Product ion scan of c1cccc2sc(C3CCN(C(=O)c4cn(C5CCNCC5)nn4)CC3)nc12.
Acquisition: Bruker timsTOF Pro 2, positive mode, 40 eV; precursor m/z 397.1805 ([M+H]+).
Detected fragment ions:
82.0662 34 C5H8N+; 84.0819 82 C5H10N+; 95.0737 6 C6H9N+; 136.0217 16 C7H6NS+; 151.0878 14; 176.0537 6 C10H10NS+; 202.0690 19 C12H12NS+; 217.0792 35 C12H13N2S+; 219.0958 100 C12H15N2S+; 226.0688 8; 228.0819 6; 245.0745 10 C13H13N2OS+; 269.0749 6; 271.0897 23; 286.1014 26; 314.1074 22 C15H16N5OS+
Collision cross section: 195.2
